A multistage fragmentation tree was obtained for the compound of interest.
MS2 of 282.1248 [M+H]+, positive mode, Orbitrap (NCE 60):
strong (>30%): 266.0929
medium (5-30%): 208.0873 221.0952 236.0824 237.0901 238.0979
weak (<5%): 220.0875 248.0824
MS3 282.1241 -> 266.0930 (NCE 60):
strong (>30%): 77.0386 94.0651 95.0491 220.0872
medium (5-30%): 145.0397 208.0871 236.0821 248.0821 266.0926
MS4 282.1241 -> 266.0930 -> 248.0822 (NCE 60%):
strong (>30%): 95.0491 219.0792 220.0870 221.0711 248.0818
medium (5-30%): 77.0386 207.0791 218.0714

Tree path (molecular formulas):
C16H16N3O2+ -(CH4)-> C15H12N3O2+ -(H2O)-> C15H10N3O+
1. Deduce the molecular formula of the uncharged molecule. C16H15N3O2
2. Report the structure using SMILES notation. COc1cc2ncnc(Nc3ccccc3)c2cc1OC
